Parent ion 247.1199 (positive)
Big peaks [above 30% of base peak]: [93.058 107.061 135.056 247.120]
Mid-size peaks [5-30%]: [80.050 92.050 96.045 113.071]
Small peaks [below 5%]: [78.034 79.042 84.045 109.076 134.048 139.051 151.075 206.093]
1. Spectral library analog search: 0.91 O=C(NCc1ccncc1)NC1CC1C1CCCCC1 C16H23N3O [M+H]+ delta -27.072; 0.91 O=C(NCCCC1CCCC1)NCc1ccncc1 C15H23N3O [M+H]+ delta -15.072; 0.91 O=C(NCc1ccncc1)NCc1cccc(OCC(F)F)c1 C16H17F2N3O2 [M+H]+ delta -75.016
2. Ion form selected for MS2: [M+H]+
3. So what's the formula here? C12H14N4O2
4. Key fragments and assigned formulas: 135.056 C7H7N2O+; 107.061 C6H7N2+; 93.058 C6H7N+
5. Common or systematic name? 3-[(3-methyl-1,2-oxazol-5-yl)methyl]-1-[(pyridin-4-yl)methyl]urea
6. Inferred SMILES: c1cc(CNC(=O)NCc2cc(C)no2)ccn1
7. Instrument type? Bruker timsTOF Pro 2
8. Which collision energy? 20/40/60 eV combined
